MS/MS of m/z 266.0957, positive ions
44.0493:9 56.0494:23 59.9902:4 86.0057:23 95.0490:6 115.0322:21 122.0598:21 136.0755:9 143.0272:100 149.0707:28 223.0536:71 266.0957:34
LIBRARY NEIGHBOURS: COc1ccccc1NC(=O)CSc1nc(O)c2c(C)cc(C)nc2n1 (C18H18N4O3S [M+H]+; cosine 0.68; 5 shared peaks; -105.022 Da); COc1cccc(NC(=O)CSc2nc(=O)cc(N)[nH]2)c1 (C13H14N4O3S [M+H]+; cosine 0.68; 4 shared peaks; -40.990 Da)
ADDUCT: [M+H]+
NEUTRAL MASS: 265.0885
FORMULA: C12H15N3O2S
PRECURSOR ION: C12H16N3O2S+
FRAGMENTS: 223.0536 C10H11N2O2S+; 143.0272 C5H7N2OS+; 56.0494 C3H6N+
GROUPS: amide; methoxy; thioether; benzene ring
SMILES: COc1ccc(NC(=O)CSC2=NCCN2)cc1
INSTRUMENT: Orbitrap ID-X, MSn scans merged into one pseudo-MS2
COLLISION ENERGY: merged NCE 20/30/40/60
